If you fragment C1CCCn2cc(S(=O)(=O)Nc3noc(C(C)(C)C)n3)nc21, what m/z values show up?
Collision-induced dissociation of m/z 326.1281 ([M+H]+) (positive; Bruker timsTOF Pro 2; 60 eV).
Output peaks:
82.0661 100
121.0769 28
105.0453 14
94.0657 13
106.0531 11
80.0504 11
141.0486 10
109.0765 10
137.0720 8
114.0378 7
93.0455 6
77.0393 6
Collision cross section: 179.0
